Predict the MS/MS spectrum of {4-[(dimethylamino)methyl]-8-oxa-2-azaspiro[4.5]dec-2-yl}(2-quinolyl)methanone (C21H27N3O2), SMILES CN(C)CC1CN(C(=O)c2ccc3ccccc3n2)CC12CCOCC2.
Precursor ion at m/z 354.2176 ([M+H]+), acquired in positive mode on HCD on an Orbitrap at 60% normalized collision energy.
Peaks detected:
peak_list = [(58.0648, 1000), (91.0537, 25), (128.0490, 146), (146.0596, 965), (158.0597, 59), (174.0548, 91), (185.0708, 33), (225.1596, 127)]
